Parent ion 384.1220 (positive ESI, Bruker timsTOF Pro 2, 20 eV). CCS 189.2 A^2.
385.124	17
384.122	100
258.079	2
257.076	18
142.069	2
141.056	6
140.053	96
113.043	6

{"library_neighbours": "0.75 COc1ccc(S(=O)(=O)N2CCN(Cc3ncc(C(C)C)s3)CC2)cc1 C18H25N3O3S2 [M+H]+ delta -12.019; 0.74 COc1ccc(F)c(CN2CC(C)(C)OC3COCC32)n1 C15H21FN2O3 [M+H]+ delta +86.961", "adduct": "[M+H]+", "candidate_formulas": "C13H25ClF3NO4S (+0.6 ppm), C16H21N3O6S (-1.0 ppm), C17H22FN3O2S2 (+2.5 ppm), C18H22ClNO6 (+3.0 ppm); 130 CHNOPSFCl formulas within 10 ppm", "formula": "C17H22FN3O2S2", "precursor_ion": "C17H23FN3O2S2+", "fragments": "257.076 C11H14FN2O2S+; 140.053 C7H10NS+", "smiles": "CC(C)c1cnc(CN2CCN(S(=O)(=O)c3ccc(F)cc3)CC2)s1"}
